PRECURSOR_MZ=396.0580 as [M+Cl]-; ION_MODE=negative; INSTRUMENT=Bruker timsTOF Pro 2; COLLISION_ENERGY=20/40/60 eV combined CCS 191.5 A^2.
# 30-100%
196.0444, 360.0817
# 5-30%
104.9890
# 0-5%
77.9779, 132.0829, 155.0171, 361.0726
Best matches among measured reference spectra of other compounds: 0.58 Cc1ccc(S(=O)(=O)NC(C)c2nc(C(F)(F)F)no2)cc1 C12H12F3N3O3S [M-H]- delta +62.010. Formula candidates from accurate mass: C17H16FN3O3S (-2.9 ppm), C22H16ClNO2 (+4.5 ppm), C8H16F5N3O7 (-6.2 ppm); 112 CHNOPSFCl formulas within 10 ppm. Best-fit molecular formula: C17H16FN3O3S. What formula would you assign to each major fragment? 360.0817 C17H15FN3O3S-; 104.9890 C2H3NO2S-. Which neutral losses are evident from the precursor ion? ClH (hydrogen chloride) to 360.0817. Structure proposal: CC(NS(=O)(=O)Cc1ccccc1)c1nc(-c2ccc(F)cc2)no1.
